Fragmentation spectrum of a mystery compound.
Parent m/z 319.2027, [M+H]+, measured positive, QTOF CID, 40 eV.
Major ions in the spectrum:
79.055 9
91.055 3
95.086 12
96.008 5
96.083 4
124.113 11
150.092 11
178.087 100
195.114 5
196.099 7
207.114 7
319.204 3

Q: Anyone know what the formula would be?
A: C18H26N2O3
Q: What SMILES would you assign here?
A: O=C(c1coc(C2CCCCC2)n1)N1CCCC1C1CCCO1
